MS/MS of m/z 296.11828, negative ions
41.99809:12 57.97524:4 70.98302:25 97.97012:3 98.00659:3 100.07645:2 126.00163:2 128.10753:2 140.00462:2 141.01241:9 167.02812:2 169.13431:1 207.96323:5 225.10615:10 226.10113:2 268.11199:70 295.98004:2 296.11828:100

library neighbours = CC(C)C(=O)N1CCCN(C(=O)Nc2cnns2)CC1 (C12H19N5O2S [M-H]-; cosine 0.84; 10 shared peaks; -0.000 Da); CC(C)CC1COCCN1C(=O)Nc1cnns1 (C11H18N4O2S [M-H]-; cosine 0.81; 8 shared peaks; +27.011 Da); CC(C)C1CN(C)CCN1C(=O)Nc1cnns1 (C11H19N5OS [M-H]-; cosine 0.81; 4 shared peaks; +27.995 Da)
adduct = [M-H]-
formula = C12H19N5O2S
fragments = 41.99809 CNO-
smiles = CC(C)(C)C(=O)N1CCN(C(=O)Nc2cnns2)CC1
instrument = Orbitrap ID-X
collision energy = NCE 20
